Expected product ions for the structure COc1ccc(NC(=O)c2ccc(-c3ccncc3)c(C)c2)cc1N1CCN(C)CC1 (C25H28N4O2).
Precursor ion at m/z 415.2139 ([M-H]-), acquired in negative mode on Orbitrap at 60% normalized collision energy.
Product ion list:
| m/z | rel. int. |
|---|---|
| 315.1125 | 57 |
| 316.1090 | 72 |
| 328.1081 | 100 |
| 330.1229 | 57 |
